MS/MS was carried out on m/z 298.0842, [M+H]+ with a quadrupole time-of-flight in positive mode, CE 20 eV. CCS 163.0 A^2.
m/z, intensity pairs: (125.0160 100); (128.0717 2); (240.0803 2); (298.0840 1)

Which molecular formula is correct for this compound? C14H16ClNO4. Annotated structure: O=C(O)CN(C(=O)COCc1ccccc1Cl)C1CC1. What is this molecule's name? 2-{2-[(2-chlorophenyl)methoxy]-N-cyclopropylacetamido}acetic acid.
